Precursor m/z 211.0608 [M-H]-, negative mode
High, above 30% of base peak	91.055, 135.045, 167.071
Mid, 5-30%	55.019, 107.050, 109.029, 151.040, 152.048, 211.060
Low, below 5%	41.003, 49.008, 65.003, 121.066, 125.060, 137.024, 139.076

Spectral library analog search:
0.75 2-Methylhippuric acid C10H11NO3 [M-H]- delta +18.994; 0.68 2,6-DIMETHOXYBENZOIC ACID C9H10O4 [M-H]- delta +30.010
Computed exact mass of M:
212.0685
Top-ranked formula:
C10H12O5
Assign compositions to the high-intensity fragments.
167.071 C9H11O3-; 152.048 C8H8O3-; 151.040 C8H7O3-; 135.045 C8H7O2-; 91.055 C7H7-
Mass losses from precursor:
CO2 (carbon dioxide) to 167.071; C2H4O2 (acetic acid) to 151.040
Class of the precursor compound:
Pyranones and derivatives
Enter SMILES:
COc1cc(C(C)CC(=O)O)oc(=O)c1
Instrument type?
Orbitrap ID-X
Collision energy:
merged NCE 20/30/60
